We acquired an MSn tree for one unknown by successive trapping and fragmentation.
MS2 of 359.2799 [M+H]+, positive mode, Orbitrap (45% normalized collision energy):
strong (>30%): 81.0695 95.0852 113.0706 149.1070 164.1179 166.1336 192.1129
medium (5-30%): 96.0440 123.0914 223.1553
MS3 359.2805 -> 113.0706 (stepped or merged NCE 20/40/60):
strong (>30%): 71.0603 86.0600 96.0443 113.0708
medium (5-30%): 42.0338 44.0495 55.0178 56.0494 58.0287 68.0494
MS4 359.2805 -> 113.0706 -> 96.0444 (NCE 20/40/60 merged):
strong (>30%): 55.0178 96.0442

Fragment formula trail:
C21H35N4O+ -(C16H26N2)-> C5H9N2O+ -(H3N)-> C5H6NO+
{"formula": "C21H34N4O", "smiles": "Cc1nn(C)c(C)c1C1C(NC2CCC3(CCCC3)CC2)CC(=O)N1C"}
